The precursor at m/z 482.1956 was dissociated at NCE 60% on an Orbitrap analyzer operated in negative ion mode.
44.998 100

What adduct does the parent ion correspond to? [M+HCOO]-. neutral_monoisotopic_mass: 437.1976. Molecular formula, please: C22H24FN7O2. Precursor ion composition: C23H25FN7O4-. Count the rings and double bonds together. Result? 14. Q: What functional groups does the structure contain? amide, lactam, benzene ring, aryl fluoride. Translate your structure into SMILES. CN1CC(C(=O)N2CCCN(c3ccc4nnc(-c5cccc(F)c5)n4n3)CC2)CC1=O.
